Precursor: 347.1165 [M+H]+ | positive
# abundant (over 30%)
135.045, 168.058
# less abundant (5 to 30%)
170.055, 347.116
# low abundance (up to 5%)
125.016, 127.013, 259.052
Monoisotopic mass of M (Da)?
346.1084
Formulas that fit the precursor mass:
C18H19ClN2O3 (+2.3 ppm), C12H20F2O9 (+4.9 ppm), C12H26O7S2 (-8.0 ppm); 91 CHNOPSFCl formulas within 10 ppm
Give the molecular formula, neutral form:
C18H19ClN2O3
Any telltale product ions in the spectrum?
135.045 = methylenedioxybenzyl or methoxybenzoyl; 125.016 = chlorobenzyl
Structural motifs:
amide; tertiary amine; benzene ring; aryl chloride
Can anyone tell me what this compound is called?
N-[(1,3-dioxaindan-5-yl)methyl]-2-{[(3-chlorophenyl)methyl](methyl)amino}acetamide
Enter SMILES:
CN(CC(=O)NCc1ccc2c(c1)OCO2)Cc1cccc(Cl)c1
Which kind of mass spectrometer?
Bruker timsTOF Pro 2
Which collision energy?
20 eV
Collision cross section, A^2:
184.9
